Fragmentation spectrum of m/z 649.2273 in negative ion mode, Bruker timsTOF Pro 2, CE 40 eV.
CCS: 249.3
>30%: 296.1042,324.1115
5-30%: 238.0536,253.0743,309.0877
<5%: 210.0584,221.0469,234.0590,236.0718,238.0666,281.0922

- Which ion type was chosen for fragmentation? [2M-H]-
- What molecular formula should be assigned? C16H15N5O3
- Fragmentation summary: 324.1115 C16H14N5O3-, 236.0718 C15H10NO2-
- Structure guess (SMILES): c1(OC)cccc(C(=O)Nc2cccc(-c3nnn[nH]3)c2)c1OC
- Name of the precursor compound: 2,3-dimethoxy-N-[3-(1H-1,2,3,4-tetrazol-5-yl)phenyl]benzamide
